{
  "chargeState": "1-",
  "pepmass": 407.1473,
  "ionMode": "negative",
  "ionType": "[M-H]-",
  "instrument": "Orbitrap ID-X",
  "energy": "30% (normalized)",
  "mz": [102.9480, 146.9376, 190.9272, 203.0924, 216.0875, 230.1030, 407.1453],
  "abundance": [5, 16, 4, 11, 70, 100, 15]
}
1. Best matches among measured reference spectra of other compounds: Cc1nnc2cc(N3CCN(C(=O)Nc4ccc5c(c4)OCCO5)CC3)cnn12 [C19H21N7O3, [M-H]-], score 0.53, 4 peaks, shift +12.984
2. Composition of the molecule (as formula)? C20H20N6O4
3. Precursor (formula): C20H19N6O4-
4. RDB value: 14
5. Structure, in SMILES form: COC(=O)c1ccc(NC(=O)Cn2cnc3nc(N4CCCC4)ncc3c2=O)cc1
